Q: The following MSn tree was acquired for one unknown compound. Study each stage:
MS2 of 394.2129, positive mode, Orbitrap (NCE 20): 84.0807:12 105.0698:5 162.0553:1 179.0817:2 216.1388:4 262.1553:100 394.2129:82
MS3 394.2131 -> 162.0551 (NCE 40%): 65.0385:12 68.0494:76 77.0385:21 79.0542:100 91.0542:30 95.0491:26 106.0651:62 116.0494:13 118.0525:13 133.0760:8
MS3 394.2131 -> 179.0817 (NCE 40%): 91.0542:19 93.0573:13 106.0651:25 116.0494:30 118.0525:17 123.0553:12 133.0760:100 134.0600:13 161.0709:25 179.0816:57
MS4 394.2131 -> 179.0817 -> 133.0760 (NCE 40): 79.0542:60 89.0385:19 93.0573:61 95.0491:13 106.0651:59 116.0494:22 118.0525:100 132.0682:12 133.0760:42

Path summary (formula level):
C23H28N3O3+ -(C14H20N2O)-> C9H8NO2+
C23H28N3O3+ -(C14H17NO)-> C9H11N2O2+ -(CH2O2)-> C8H9N2+
ADDUCT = [M+H]+
FORMULA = C23H27N3O3
SMILES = O=C(NC1CCN(C(=O)CCc2ccccc2)CC1)c1cc(C2CC2)[nH]c(=O)c1
